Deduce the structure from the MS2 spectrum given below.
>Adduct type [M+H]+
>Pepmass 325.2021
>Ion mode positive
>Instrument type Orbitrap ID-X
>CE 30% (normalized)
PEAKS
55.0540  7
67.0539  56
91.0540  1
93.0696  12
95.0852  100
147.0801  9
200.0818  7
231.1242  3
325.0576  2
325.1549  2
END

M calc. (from [M+H]+): 325.2021 - 1.0073 = 324.1948 Da
Q: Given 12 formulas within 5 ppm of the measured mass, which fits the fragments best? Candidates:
C19H24N4O -0.6 ppm, 100%
C9H22F2N10O +0.7 ppm, 99%
C19H32S2 +0.9 ppm, 92%
C18H28O5 +3.5 ppm, 95%
C16H25FN4O2 -4.1 ppm, 95%
Rather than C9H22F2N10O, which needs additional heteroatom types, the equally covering C19H24N4O is selected (-0.6 ppm, RDBE 10).
Assigned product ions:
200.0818 C11H10N3O+, loss of C8H15N
95.0852 C7H11+, loss of C12H14N4O
93.0696 C7H9+, loss of C12H16N4O
67.0539 C5H7+, loss of C14H18N4O
55.0540 C4H7+, loss of C15H18N4O
Annotated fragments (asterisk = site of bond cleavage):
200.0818 *C(=O)Nc1nn(-c2ccccc2)cc1C
95.0852 *C(C1CC1)C1CC1
93.0696 *C(C1CC1)C1CC1
Result: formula C19H24N4O, SMILES Cc1cn(-c2ccccc2)nc1NC(=O)N(C)C(C1CC1)C1CC1
